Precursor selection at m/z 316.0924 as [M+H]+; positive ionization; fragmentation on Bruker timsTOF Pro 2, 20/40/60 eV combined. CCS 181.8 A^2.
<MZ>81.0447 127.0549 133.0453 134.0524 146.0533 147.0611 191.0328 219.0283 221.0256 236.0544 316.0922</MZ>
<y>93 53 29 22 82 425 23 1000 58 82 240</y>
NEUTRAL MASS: 315.0842
CANDIDATE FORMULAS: C12H17ClF3NO3 (+0.7 ppm), C16H14FN3OS (+3.1 ppm), C15H16ClF2NO2 (+4.3 ppm), C12H23Cl2NO2S (+7.8 ppm); 54 CHNOPSFCl formulas within 10 ppm
FORMULA: C16H14FN3OS
PRECURSOR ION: C16H15FN3OS+
FRAGMENTS: 236.0544 C12H11FNOS+, 219.0283 C12H8FOS+, 81.0447 C4H5N2+
GROUPS: amide; benzene ring; thiophene; imidazole; aryl fluoride
SMILES: s1c(C(=O)NCc2ncc[nH]2)cc(-c2ccc(F)cc2)c1C
